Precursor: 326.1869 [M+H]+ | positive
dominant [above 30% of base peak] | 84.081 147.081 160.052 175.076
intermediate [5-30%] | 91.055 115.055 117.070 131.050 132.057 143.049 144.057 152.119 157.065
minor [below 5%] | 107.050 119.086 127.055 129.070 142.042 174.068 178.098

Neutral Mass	325.1790
Candidate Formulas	C19H23N3O2 (+1.8 ppm), C11H27N5O4S (+3.8 ppm), C14H21F2N7 (-9.3 ppm); 26 CHNOPSFCl formulas within 10 ppm
Formula	C19H23N3O2
Diagnostic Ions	91.055 = benzyl/tropylium, 84.081 = tetrahydropyridinium (piperidine type)
Smiles	COc1ccccc1C1CC1C(=O)N1CCCC(n2cccn2)C1
Name	1-[2-(2-methoxyphenyl)cyclopropanecarbonyl]-3-(1H-pyrazol-1-yl)piperidine
Instrument	Bruker timsTOF Pro 2
Collision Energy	40 eV
Ccs	179.7
